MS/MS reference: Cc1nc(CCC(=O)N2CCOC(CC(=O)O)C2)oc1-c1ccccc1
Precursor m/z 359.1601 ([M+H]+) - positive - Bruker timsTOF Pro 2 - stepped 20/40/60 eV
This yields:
Product m/z	Rel. Int.
77.0393	0.04
103.0551	0.83
115.0551	0.02
117.0708	0.07
144.0818	0.04
172.0768	0.49
214.0874	1.00
359.1604	0.86
Ion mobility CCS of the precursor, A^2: 190.8
